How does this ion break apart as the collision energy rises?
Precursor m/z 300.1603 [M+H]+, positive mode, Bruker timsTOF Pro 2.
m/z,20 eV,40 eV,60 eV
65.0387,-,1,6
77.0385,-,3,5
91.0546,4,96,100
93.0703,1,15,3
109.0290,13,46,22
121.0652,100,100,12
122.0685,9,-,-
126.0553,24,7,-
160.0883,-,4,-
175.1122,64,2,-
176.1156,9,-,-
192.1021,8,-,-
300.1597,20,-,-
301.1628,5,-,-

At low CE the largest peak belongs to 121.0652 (C8H9O+); by high CE, 91.0546 (C7H7+) is largest.
fragments: 175.1122 C12H15O+; 126.0553 C6H8NO2+; 121.0652 C8H9O+; 109.0290 C6H5O2+; 93.0703 C7H9+; 91.0546 C7H7+
formula: C18H21NO3
smiles: COc1ccccc1C1(CNC(=O)c2occc2C)CCC1
name: N-{[1-(2-methoxyphenyl)cyclobutyl]methyl}-3-methylfuran-2-carboxamide
